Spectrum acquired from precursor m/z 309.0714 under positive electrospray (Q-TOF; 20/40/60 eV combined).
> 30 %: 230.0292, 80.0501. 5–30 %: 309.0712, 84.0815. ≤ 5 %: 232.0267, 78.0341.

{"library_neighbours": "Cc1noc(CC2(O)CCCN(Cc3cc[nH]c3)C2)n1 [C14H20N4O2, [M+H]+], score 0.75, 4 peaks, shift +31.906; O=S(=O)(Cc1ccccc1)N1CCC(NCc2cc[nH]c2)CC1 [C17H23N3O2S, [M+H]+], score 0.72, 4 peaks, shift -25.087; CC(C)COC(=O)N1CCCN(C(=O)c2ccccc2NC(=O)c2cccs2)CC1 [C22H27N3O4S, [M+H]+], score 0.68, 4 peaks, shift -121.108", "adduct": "[M+H]+", "formula": "C13H17BrN4", "precursor_ion": "C13H18BrN4+", "fragments": "230.0292 C8H13BrN3+, 84.0815 C5H10N+, 80.0501 C5H6N+", "diagnostic_ions": "84.0815 = tetrahydropyridinium (piperidine type)", "smiles": "n1(C2CCN(Cc3cc[nH]c3)CC2)cc(Br)cn1"}
